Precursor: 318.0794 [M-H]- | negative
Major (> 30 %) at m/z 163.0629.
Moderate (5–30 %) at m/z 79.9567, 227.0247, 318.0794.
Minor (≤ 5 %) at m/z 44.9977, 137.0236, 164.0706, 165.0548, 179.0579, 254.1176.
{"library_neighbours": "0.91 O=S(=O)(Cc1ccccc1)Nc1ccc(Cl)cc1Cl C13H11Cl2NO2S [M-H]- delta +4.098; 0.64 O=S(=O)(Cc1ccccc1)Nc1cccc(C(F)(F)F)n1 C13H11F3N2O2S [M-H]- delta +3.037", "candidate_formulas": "C16H17NO4S (-3.6 ppm), C10H16F3NO7 (-3.8 ppm), C9H22NO7PS (+3.8 ppm); 31 CHNOPSFCl formulas within 5 ppm", "formula": "C16H17NO4S", "fragments": "227.0247 C9H9NO4S-, 163.0629 C9H9NO2-, 79.9567 O3S-", "smiles": "CCOC(=O)c1cccc(NS(=O)(=O)Cc2ccccc2)c1", "name": "ethyl 3-[(benzylsulfonyl)amino]benzoate", "instrument": "Orbitrap ID-X", "collision_energy": "30% (normalized)"}
